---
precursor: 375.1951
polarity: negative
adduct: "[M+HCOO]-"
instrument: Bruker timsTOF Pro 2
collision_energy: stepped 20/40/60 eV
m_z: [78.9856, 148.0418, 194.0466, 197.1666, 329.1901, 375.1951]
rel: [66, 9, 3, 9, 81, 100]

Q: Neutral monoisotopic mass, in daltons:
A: 330.1977
Q: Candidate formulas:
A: C19H26F4 (-0.5 ppm), C13H28F2N2O5 (+0.8 ppm), C16H30N2O3S (-2.5 ppm), C16H28ClFN4 (-5.3 ppm), C12H26N8OS (+5.7 ppm); 25 CHNOPSFCl formulas within 10 ppm
Q: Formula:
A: C16H30N2O3S
Q: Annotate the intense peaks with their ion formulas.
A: 329.1901 C16H29N2O3S-; 197.1666 C11H21N2O-; 78.9856 CH3O2S-
Q: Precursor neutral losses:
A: CH2O2 (formic acid from the adduct) to 329.1901
Q: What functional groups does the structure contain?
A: sulfone; urea; pyrrolidine
Q: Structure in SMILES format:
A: CCC1(CC)CCC(NC(=O)N2CCC(S(C)(=O)=O)C2)CC1
